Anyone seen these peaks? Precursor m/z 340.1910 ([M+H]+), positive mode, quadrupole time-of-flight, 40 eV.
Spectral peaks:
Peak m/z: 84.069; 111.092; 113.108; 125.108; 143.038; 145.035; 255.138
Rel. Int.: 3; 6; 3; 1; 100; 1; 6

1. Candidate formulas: C11H23F2N7O3 (+2.0 ppm), C18H26FNO4 (-2.5 ppm), C16H26ClN5O (+3.3 ppm), C15H30ClNO5 (+7.3 ppm); 33 CHNOPSFCl formulas within 10 ppm
2. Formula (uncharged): C16H26ClN5O
3. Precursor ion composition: C16H27ClN5O+
4. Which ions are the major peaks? 255.138 C12H20ClN4+; 143.038 C6H8ClN2+; 111.092 C6H11N2+
5. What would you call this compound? 2-{4-[(4-chloro-1,3-dimethyl-1H-pyrazol-5-yl)methyl]piperazin-1-yl}-N-cyclopropylpropanamide
6. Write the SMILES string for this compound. Cc1nn(C)c(CN2CCN(C(C)C(=O)NC3CC3)CC2)c1Cl
